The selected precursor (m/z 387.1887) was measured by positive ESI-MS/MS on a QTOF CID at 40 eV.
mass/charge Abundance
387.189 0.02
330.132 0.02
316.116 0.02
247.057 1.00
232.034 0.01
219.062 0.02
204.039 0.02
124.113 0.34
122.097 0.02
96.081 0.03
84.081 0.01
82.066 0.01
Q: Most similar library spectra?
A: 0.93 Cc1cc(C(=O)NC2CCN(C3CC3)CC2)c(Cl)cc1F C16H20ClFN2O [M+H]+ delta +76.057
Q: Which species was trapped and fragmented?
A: [M+H]+
Q: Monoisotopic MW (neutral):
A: 386.1806
Q: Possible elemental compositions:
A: C13H27FN4O8 (+0.3 ppm), C16H30Cl2F2N4 (-0.4 ppm), C22H24F2N2O2 (+2.2 ppm), C15H21F3N8O (+6.2 ppm); 86 CHNOPSFCl formulas within 10 ppm
Q: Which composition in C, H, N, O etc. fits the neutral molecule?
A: C22H24F2N2O2
Q: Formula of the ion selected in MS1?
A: C22H25F2N2O2+
Q: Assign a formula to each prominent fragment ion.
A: 247.057 C14H9F2O2+, 124.113 C8H14N+, 96.081 C6H10N+
Q: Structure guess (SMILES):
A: COc1ccc(-c2ccc(C(=O)NC3CCN(C4CC4)CC3)c(F)c2)c(F)c1
